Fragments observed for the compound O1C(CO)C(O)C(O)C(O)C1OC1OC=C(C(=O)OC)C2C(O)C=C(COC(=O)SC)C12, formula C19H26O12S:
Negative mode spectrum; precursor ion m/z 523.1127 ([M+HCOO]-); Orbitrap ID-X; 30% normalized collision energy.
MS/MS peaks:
m/e	Rel. Int.	label
44.9976	1.00	CHO2-
59.0132	0.10	C2H3O2-
71.0132	0.17	C3H3O2-
89.0237	0.17	C3H5O3-
101.0238	0.14	C4H5O3-
113.0237	0.11	C5H5O3-
137.0600	0.08	C8H9O2-
191.0338	0.07	C10H7O4-
223.0601	0.35	C11H11O5-
241.0707	0.19	C11H13O6-
353.0865	0.07
385.1129	0.19	C17H21O10-
